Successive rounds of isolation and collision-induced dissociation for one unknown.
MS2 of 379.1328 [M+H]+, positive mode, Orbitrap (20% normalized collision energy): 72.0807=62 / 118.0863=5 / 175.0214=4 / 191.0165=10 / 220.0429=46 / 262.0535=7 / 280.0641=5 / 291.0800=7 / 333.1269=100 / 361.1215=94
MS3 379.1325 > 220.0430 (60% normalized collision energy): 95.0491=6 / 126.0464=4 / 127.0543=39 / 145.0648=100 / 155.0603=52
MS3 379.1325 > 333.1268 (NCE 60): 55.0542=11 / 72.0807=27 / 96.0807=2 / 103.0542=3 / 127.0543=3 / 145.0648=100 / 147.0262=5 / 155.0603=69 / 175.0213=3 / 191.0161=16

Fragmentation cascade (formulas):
C18H23N2O5S+ -(C7H13NO3)-> C11H10NO2S+
C18H23N2O5S+ -(CH2O2)-> C17H21N2O3S+
Formula: C18H22N2O5S
Smiles: CC(C)(CNC(=O)CCNS(=O)(=O)c1ccc2ccccc2c1)C(=O)O
